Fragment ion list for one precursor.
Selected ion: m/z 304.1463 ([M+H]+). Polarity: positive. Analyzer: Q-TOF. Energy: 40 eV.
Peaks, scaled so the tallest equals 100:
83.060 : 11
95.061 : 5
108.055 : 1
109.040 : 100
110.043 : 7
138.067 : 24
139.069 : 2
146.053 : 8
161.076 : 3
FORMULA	C16H18FN3O2
SMILES	Cn1nccc1C(=O)NCC1CCOC1c1ccc(F)cc1
NAME	N-{[(2R,3S)-2-(4-fluorophenyl)oxolan-3-yl]methyl}-1-methyl-1H-pyrazole-5-carboxamide
